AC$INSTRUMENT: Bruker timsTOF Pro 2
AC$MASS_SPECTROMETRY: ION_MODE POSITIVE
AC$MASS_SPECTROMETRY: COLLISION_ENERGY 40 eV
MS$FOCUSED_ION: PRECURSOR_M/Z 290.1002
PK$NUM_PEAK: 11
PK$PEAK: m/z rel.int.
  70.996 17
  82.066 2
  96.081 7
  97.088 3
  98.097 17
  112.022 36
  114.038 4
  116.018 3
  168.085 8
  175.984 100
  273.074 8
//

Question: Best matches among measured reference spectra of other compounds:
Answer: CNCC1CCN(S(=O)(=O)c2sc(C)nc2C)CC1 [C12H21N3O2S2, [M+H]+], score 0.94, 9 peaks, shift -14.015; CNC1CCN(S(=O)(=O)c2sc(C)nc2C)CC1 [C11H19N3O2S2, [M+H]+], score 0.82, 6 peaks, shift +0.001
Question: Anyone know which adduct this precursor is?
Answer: [M+H]+
Question: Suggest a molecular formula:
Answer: C11H19N3O2S2
Question: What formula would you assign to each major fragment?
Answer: 175.984 C5H6NO2S2+; 112.022 C5H6NS+; 98.097 C6H12N+
Question: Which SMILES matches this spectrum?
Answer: Cc1nc(C)c(S(=O)(=O)N2CCC(CN)CC2)s1
